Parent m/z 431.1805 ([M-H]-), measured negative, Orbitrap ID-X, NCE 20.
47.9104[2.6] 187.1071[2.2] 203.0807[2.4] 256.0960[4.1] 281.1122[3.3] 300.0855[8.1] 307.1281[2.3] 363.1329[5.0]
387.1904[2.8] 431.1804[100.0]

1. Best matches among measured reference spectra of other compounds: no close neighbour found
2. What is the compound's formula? C22H28N2O7
3. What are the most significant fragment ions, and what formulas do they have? 363.1329 C21H19N2O4-, 300.0855 C16H14NO5-, 256.0960 C15H14NO3-
4. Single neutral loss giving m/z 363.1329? CH8O3
5. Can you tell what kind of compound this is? Organic acids and derivatives / Carboxylic acids and derivatives
6. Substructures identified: carboxylic acid, amide, phenol, benzene ring
7. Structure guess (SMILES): Cc1c(CCC(=O)NCC(=O)NC(CC(C)C)C(=O)O)c(=O)oc2c(C)c(O)ccc12
8. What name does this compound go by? EiM07-28458
